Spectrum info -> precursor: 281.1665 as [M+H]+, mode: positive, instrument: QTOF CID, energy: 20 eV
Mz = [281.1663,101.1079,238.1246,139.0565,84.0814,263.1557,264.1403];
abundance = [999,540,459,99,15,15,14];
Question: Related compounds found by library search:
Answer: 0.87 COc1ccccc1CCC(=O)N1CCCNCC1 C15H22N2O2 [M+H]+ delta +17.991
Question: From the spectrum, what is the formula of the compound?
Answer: C15H21FN2O2
Question: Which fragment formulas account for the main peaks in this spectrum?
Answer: 238.1246 C13H17FNO2+; 139.0565 C8H8FO+; 101.1079 C5H13N2+
Question: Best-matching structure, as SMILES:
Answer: C1CNCCCN1C(=O)CCc1ccc(OC)c(F)c1
